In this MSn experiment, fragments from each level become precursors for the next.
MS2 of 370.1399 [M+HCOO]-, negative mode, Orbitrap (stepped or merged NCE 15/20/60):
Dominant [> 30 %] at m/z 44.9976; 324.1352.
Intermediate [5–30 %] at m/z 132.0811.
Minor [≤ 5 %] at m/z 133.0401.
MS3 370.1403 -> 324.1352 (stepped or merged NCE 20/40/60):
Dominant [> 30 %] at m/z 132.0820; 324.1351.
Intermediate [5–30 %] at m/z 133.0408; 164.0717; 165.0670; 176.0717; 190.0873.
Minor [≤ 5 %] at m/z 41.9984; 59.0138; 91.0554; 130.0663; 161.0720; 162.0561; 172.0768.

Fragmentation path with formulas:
C19H20N3O5- -(CH2O2)-> C18H18N3O3-
Which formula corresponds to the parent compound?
C18H19N3O3
Report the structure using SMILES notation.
c1cccnc1CNC(=O)C1COCC(=O)N1Cc1ccccc1
